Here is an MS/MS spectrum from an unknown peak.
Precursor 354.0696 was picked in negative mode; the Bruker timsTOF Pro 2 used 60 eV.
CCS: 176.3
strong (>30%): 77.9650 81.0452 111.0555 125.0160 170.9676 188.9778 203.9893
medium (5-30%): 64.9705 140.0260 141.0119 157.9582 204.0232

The [M-H]- assignment implies a neutral mass of 354.0696 + 1.0073 = 355.0769 Da.
Taking C15H18ClN3O3S from the 114 candidates at 10 ppm (+3.2 ppm error, RDBE 8).
Subformula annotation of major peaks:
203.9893 C7H7ClNO2S-, loss of C8H10N2O
188.9778 C7H6ClO2S-, loss of C8H11N3O
170.9676 C7H4ClOS-, loss of C8H13N3O2
125.0160 C7H6Cl-, loss of C8H11N3O3S
111.0555 C5H7N2O-, loss of C10H10ClNO2S
81.0452 C4H5N2-, loss of C11H12ClNO3S
77.9650 NO2S-, loss of C15H17ClN2O
Correct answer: Cc1c(Cl)cccc1S(=O)(=O)NC1CCOC1c1cnn(C)c1 with formula C15H18ClN3O3S
